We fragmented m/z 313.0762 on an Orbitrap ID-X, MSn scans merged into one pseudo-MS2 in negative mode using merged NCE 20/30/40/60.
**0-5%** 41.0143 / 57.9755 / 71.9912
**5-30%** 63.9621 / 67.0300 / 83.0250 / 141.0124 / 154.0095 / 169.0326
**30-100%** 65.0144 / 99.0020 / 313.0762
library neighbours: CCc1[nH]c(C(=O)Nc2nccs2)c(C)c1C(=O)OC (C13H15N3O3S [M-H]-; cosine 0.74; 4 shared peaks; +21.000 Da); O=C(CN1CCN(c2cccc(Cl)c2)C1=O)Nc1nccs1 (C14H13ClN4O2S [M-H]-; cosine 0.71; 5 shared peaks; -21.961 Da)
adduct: [M-H]-
candidate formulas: C7H15F5N4O2S (-0.4 ppm), C15H14N4O2S (-0.9 ppm), C14H18O6S (+3.4 ppm); 30 CHNOPSFCl formulas within 5 ppm
formula: C15H14N4O2S
smiles: O=C(CCCc1nc(-c2ccccc2)no1)Nc1nccs1
